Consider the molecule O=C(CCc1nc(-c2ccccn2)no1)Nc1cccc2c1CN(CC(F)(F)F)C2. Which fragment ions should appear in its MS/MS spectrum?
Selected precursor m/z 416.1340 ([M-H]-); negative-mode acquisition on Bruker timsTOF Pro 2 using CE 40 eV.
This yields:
w (≤ 5 %): 159.044; 275.094. m (5–30 %): 95.026; 96.009; 118.041; 133.040; 155.061; 172.052; 174.067; 185.071; 200.048; 269.090; 270.086; 416.135. s (> 30 %): 131.061; 215.081.
Ion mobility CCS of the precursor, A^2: 202.0
